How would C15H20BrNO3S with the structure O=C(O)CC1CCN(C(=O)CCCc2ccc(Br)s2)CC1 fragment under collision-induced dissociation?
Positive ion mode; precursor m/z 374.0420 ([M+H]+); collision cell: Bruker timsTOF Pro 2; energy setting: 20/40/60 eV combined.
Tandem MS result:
Product m/z	Intensity [%]
81.070	4
82.065	22
123.027	21
126.092	15
142.087	10
144.103	44
152.071	6
174.922	13
212.129	5
230.948	8
294.117	100
374.043	25
